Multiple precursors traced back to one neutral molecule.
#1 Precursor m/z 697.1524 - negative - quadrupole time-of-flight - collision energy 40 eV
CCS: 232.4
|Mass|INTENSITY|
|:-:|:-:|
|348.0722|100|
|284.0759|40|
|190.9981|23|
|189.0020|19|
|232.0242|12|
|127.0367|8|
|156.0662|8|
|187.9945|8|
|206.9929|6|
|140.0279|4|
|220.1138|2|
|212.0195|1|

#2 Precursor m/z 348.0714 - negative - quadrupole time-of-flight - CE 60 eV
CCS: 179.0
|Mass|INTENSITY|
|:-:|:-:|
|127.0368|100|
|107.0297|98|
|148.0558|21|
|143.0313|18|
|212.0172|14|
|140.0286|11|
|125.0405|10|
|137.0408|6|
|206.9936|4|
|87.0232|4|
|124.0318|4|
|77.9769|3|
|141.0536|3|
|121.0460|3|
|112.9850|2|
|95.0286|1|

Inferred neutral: 349.0798 from 697.1524 as [2M-H]-; 349.0787 from 348.0714 as [M-H]-
Question: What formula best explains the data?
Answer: C14H17F2NO5S
Question: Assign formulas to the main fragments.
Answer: from the [M-H]- precursor, 127.0368 C7H5F2-, 107.0297 C7H4F-, 87.0232 C7H3-, 77.9769 CH2O2S-
Question: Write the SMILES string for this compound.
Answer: Cc1cc(F)c(S(=O)(=O)N2CC(C)(C)OCC2C(=O)O)cc1F
